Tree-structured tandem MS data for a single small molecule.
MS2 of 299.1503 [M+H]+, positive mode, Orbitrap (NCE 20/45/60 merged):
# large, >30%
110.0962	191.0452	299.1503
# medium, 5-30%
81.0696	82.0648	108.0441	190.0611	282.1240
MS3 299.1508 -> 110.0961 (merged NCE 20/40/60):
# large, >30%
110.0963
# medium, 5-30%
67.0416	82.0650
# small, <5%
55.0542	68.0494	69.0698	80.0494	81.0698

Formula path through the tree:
C16H19N4O2+ -(C9H7N3O2)-> C7H12N+
Formula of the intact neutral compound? C16H18N4O2
Structure, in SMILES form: O=C(NC12CCCC1NCC2)c1coc(-c2ccccn2)n1
